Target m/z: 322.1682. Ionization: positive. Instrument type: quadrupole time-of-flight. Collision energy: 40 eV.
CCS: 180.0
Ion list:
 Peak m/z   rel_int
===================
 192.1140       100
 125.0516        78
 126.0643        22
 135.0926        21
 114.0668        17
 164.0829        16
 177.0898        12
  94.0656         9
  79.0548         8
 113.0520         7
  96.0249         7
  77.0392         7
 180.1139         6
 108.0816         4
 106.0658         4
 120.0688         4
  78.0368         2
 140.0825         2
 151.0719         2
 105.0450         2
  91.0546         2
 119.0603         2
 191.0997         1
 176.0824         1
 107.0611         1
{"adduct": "[M+H]+", "formula": "C15H20FN5O2", "smiles": "c1cnc(NCC2CC(c3nn(C)c(=O)n3C)CC2O)c(F)c1"}
